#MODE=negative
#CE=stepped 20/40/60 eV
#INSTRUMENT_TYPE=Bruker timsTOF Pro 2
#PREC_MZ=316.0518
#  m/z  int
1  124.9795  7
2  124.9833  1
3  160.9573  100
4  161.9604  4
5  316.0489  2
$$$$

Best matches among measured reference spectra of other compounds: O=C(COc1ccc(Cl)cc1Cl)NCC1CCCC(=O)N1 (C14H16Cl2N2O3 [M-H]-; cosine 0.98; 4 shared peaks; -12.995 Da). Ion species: [M-H]-. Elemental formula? C14H17Cl2NO3. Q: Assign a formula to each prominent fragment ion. 160.9573 C6H3Cl2O-; 124.9795 C6H2ClO-. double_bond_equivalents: 6. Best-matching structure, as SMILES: O=C(O)C1CCCN(CCOc2ccc(Cl)cc2Cl)C1.
